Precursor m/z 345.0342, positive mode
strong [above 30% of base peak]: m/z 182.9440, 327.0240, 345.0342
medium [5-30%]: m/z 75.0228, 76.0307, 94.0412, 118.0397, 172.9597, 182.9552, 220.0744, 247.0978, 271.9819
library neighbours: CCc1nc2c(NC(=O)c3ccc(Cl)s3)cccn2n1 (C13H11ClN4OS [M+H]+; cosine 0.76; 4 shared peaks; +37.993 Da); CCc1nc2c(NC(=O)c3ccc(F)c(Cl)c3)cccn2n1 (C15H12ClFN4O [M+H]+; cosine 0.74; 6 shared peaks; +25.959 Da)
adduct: [M+H]+
formula: C15H13BrN4O
precursor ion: C15H14BrN4O+
fragments: 327.0240 C15H12BrN4+; 220.0744 C13H8N4+; 182.9440 C7H4BrO+; 76.0307 C6H4+; 75.0228 C6H3+
rdbe: 11
smiles: CCc1nc2c(NC(=O)c3ccccc3Br)cccn2n1
name: 2-BROMO-N-{2-ETHYL-[1,2,4]TRIAZOLO[1,5-A]PYRIDIN-8-YL}BENZAMIDE
instrument: Orbitrap ID-X, MSn scans merged into one pseudo-MS2
collision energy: stepped or merged NCE 20/30/40/60
